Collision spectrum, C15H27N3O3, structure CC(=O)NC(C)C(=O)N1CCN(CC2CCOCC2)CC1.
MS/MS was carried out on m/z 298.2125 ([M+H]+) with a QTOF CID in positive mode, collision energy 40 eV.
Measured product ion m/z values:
strong (>30%): 99.0807 185.1654
medium (5-30%): 69.0696 81.0700 86.0597 87.0917 99.0919
weak (<5%): 114.0558
